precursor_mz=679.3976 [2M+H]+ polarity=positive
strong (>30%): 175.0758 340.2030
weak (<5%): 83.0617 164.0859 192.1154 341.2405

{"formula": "C20H25N3O2", "fragments": "340.2030 C20H26N3O2+, 175.0758 C11H11O2+", "smiles": "c1(C2CCN(C(=O)c3cccc4c3OCC4(C)C)CC2)c[nH]nc1C", "instrument": "Bruker timsTOF Pro 2", "collision_energy": "60 eV", "ccs": "269.7"}
